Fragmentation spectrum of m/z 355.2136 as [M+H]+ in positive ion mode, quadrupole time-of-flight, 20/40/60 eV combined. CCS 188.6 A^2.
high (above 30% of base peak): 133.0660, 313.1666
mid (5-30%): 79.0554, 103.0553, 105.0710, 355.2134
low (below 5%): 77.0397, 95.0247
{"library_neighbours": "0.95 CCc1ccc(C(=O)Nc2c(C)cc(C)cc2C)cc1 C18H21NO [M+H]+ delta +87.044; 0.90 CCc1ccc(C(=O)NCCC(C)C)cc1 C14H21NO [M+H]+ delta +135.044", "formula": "C20H26N4O2", "fragments": "313.1666 C17H21N4O2+; 133.0660 C9H9O+; 105.0710 C8H9+", "rdbe": "10", "smiles": "CCc1ccc(C(=O)N2CCN(C(=O)c3ccnn3C(C)C)CC2)cc1"}
